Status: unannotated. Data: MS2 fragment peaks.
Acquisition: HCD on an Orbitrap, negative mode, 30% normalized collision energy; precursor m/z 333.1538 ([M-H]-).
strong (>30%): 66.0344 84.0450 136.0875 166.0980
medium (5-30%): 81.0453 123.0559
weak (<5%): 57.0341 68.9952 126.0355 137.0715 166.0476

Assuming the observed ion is [M-H]-, M is 333.1538 + 1.0073 = 334.1611 Da.
Formula: C14H21F3N4O2, -1.7 ppm, RDBE 5 (one of 16 candidates at 5 ppm).
My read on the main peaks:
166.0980 C8H12N3O-, loss of C6H8F3NO
137.0715 C7H9N2O-, loss of C7H11F3N2O
136.0875 C7H10N3-, loss of C7H10F3NO2
123.0559 C6H7N2O-, loss of C8H13F3N2O
84.0450 C4H6NO-, loss of C10H14F3N3O
81.0453 C4H5N2-, loss of C10H15F3N2O2
66.0344 C4H4N-, loss of C10H16F3N3O2
Annotated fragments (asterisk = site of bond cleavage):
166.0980 *N1CCOC(c2ccnn2C)C1
84.0450 *C1CN(*)CCO1
81.0453 *c1ccnn1C
Formula C14H21F3N4O2 - structure N1(C(=O)NC(C(C)C)C(F)(F)F)CCOC(c2ccnn2C)C1.
